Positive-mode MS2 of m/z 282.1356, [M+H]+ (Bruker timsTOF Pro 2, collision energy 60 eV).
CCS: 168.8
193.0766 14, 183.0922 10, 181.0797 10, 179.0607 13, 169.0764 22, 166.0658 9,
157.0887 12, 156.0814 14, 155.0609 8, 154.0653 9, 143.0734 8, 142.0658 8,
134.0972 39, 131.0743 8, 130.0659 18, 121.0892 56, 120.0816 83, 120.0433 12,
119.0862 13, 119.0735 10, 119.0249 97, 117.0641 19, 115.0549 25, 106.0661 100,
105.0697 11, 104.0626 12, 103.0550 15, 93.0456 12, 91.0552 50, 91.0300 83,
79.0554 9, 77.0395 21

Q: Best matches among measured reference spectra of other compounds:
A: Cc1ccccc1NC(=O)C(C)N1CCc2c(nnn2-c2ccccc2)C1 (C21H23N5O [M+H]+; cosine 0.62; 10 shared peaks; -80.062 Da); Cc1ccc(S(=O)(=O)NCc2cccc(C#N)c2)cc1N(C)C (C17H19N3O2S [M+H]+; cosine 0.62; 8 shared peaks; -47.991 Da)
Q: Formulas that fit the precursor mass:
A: C15H15N5O (+2.4 ppm), C7H16F5N5O (+2.9 ppm), C9H17F2N5O3 (-5.8 ppm), C10H21FN3O3P (-7.6 ppm), C12H19N5OS (-9.6 ppm); 17 CHNOPSFCl formulas within 10 ppm
Q: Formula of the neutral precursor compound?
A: C15H15N5O
Q: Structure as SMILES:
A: Cc1cc(C)c(NC(=O)c2cnc3[nH]nnc3c2)c(C)c1
